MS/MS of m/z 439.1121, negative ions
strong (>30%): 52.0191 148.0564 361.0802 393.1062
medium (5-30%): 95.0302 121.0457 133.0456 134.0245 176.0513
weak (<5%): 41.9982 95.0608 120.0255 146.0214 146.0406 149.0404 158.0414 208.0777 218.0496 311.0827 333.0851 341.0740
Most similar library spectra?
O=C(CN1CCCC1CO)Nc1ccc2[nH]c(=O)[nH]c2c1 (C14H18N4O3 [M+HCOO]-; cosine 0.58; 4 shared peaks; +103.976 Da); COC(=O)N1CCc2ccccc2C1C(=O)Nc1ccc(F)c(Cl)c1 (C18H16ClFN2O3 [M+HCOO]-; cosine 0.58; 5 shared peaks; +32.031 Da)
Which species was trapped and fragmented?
[M+HCOO]-
Q: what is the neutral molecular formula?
C19H17F3N2O4
Fragmentation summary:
393.1062 C19H16F3N2O4-, 361.0802 C18H12F3N2O3-, 176.0513 C10H7FNO-, 148.0564 C9H7FN-, 134.0245 C7H4NO2-, 133.0456 C9H6F-, 95.0302 C6H4F-, 52.0191 C3H2N-
Which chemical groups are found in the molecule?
amide; methoxy; carbamate; benzene ring; aryl fluoride
What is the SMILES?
COC(=O)N1CCc2ccc(F)cc2C1C(=O)Nc1cccc(OC(F)F)c1
Instrument:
Orbitrap ID-X, MSn scans merged into one pseudo-MS2
Collision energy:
merged NCE 15/20/40/60
